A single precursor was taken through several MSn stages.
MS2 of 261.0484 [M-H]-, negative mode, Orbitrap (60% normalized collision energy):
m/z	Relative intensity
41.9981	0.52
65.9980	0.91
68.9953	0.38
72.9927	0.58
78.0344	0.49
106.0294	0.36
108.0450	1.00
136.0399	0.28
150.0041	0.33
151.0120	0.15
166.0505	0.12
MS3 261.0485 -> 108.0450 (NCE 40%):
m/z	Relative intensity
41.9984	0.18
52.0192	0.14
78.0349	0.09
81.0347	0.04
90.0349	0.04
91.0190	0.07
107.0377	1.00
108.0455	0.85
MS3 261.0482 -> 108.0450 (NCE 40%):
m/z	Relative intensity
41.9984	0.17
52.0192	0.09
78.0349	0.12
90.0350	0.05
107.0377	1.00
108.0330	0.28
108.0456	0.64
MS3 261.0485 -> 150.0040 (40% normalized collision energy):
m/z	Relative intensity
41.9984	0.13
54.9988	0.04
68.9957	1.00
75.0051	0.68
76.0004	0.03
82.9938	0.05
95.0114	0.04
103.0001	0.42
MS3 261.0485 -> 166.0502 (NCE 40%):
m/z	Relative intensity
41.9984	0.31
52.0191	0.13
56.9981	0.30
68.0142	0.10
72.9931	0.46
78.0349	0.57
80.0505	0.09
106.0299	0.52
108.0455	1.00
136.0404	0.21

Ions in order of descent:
C10H8F3N2O3- -(C4H2F3NO2)-> C6H6NO-
C10H8F3N2O3- -(C4H2F3NO2)-> C6H6NO-
C10H8F3N2O3- -(C6H7O2)-> C4HF3N2O-
Q: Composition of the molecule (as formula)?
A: C10H9F3N2O3
Q: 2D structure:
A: O=C(Nc1cc(C(F)(F)F)no1)C1C2COCC21
